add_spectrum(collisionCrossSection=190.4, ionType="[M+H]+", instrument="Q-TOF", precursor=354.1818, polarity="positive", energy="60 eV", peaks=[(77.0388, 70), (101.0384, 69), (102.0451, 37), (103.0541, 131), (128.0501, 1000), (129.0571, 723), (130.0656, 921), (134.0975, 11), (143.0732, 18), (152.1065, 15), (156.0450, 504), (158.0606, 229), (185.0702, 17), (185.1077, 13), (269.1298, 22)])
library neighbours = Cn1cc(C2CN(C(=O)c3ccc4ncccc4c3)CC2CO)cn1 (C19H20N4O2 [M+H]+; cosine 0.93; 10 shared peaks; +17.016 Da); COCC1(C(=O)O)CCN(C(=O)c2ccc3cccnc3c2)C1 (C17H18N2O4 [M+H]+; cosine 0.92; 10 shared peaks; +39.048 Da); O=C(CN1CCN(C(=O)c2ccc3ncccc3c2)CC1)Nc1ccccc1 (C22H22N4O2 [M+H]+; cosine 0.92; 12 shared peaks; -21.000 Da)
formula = C20H23N3O3
fragments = 130.0656 C9H8N+, 129.0571 C9H7N+, 128.0501 C9H6N+
diagnostic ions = 77.0388 = phenyl
smiles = NC(=O)C1CCOC1C1CCN(C(=O)c2ccc3ncccc3c2)CC1
name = (2R,3S)-2-[1-(quinoline-6-carbonyl)piperidin-4-yl]oxolane-3-carboxamide
